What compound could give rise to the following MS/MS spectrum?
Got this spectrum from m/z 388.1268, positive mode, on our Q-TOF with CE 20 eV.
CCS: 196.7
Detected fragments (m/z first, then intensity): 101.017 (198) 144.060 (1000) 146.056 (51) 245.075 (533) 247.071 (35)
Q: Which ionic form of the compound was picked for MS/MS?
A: [M+H]+
Q: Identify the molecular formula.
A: C18H21N5OS2
Q: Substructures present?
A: urea, benzene ring, thiazole
Q: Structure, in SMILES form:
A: Cc1cccc(Cc2sc(NC(=O)N(C)Cc3nnc(C)s3)nc2C)c1
